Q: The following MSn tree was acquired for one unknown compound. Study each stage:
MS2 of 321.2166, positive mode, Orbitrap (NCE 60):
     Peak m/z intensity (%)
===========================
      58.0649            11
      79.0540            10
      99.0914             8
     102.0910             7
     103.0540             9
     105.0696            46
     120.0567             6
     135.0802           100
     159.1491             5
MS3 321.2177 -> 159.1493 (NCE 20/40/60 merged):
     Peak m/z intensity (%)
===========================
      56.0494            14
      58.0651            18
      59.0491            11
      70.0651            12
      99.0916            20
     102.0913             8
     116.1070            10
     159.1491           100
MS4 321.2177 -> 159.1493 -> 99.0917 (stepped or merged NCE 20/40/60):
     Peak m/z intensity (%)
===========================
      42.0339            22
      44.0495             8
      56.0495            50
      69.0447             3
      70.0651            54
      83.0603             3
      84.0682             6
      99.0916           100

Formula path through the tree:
C18H29N2O3+ -(C10H10O2)-> C8H19N2O+ -(C3H8O)-> C5H11N2+
Adduct: [M+H]+
Formula: C18H28N2O3
Smiles: COCCN1CCCN(C(=O)C(C)c2cccc(OC)c2)CC1
